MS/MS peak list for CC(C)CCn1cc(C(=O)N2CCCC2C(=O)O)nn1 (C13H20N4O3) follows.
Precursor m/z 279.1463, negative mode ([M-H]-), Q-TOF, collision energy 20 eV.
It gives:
279.1471	999	C13H19N4O3-
138.0560	877
207.1507	511
114.0555	498	C5H8NO2-
261.1358	170	C13H17N4O2-
137.0716	63	C7H9N2O-
191.0571	30	C8H7N4O2-
CCS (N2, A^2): 167.3
